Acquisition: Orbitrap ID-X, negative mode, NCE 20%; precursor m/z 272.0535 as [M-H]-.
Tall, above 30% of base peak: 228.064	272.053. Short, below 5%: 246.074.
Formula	C12H10F3NO3
Fragments	228.064 C11H9F3NO-
Groups	carboxylic acid, lactam, benzene ring, trifluoromethyl
Smiles	O=C1CCCN1c1cc(C(=O)O)cc(C(F)(F)F)c1
